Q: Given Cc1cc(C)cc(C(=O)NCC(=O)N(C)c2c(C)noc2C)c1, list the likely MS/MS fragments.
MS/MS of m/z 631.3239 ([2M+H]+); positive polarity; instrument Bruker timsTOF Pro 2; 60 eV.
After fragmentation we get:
s (>30%): m/z 133.064 [C9H9O+]
m (5-30%): m/z 77.039 [C6H5+]	105.071 [C8H9+]
